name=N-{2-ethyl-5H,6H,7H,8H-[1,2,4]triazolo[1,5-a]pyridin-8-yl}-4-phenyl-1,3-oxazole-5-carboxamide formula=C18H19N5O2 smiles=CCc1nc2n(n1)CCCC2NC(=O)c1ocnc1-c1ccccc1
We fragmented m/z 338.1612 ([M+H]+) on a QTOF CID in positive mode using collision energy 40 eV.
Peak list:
68.0501 2 C4H6N+
83.0612 7
89.0394 3
116.0503 7 C8H6N+
117.0341 4
144.0448 7 C9H6NO+
150.1030 100 C8H12N3+
172.0397 14 C10H6NO2+
Collision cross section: 181.7
